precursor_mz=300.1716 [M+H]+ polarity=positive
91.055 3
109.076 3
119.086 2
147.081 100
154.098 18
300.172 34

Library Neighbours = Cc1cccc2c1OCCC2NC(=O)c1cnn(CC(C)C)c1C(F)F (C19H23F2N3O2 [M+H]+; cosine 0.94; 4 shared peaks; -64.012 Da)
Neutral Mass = 299.1634
Candidate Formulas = C14H22FN3O3 (-0.7 ppm), C10H21N9S (+0.9 ppm), C9H23ClFN7O (+2.2 ppm), C17H21N3O2 (+3.2 ppm), C13H27ClFNO3 (-6.8 ppm); 22 CHNOPSFCl formulas within 10 ppm
Formula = C17H21N3O2
Smiles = CC(C(=O)NC1CCCOc2ccccc21)c1ccnn1C
Instrument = Bruker timsTOF Pro 2
Collision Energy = 20 eV
Ccs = 171.0
